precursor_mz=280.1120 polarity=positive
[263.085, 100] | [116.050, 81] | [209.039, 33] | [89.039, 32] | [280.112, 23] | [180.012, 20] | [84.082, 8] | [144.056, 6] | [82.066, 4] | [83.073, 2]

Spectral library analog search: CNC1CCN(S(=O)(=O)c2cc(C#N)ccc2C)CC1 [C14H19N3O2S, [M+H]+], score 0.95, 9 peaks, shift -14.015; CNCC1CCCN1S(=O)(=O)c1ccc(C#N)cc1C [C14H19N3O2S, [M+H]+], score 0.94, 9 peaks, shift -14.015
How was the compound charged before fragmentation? [M+H]+
Monoisotopic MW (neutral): 279.1041
Formulas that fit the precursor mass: C13H17N3O2S (+2.1 ppm), C8H12F3N7O (-2.9 ppm), C18H14FNO (-4.4 ppm), C10H16ClF2N5 (-5.4 ppm), C14H18NO3P (+8.2 ppm); 23 CHNOPSFCl formulas within 10 ppm
What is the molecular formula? C13H17N3O2S
Top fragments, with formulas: 263.085 C13H15N2O2S+; 209.039 C9H9N2O2S+; 180.012 C8H6NO2S+; 116.050 C8H6N+; 89.039 C7H5+; 84.082 C5H10N+; 82.066 C5H8N+
Substructure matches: primary amine, nitrile, sulfonamide, benzene ring, pyrrolidine
Propose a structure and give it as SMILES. Cc1cc(C#N)ccc1S(=O)(=O)N1CCCC1CN
What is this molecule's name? 4-{[2-(aminomethyl)pyrrolidin-1-yl]sulfonyl}-3-methylbenzonitrile
MS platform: Bruker timsTOF Pro 2
Energy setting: 20/40/60 eV combined
Collision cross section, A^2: 169.0
